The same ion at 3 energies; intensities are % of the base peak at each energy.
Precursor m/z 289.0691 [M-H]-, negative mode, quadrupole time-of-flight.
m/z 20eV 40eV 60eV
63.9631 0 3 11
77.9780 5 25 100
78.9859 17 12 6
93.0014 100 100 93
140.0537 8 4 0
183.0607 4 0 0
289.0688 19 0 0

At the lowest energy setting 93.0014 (C2H5O2S-) is the base peak; at the highest, 77.9780 (CH2O2S-) is.
1. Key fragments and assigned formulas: 93.0014 C2H5O2S-; 78.9859 CH3O2S-; 77.9780 CH2O2S-; 63.9631 O2S-
2. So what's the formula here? C11H18N2O3S2
3. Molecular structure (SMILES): Cc1ccsc1CN(C)C(=O)NCCS(C)(=O)=O
4. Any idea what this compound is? 3-(2-methanesulfonylethyl)-1-methyl-1-[(3-methylthiophen-2-yl)methyl]urea
